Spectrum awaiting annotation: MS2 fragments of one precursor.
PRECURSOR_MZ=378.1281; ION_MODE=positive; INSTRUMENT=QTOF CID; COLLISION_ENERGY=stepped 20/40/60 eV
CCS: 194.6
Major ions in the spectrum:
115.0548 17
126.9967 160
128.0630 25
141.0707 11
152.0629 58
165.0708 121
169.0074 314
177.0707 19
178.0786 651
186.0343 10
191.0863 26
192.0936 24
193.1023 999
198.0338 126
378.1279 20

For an [M+H]+ ion, the uncharged species has mass 378.1281 - 1.0073 = 377.1208 Da.
My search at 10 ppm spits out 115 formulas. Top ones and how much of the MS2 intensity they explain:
C18H20FN3O3S -0.3 ppm, 95%
C12H21FN7O2PS +2.4 ppm, 100%
C21H19N3O2S +2.7 ppm, 100%
Result: C21H19N3O2S (+2.7 ppm, RDBE 14). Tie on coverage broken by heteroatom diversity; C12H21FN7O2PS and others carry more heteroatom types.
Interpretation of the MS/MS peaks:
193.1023 C15H13+, loss of C6H7N3O2S
178.0786 C14H10+, loss of C7H10N3O2S
169.0074 C6H5N2O2S+, loss of C15H15N
165.0708 C13H9+, loss of C8H11N3O2S
152.0629 C12H8+, loss of C9H12N3O2S
126.9967 C4H3N2OS+, loss of C17H17NO
Rough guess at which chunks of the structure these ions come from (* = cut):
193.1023 *CC=C(CC*)c1cccc2ccccc12
169.0074 *C(=O)c1csc(NC(C)=O)n1
152.0629 *C=C(*)c1cccc2ccccc12
The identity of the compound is CC(=O)Nc1nc(C(=O)N2CC=C(c3cccc4ccccc34)CC2)cs1, formula C21H19N3O2S.
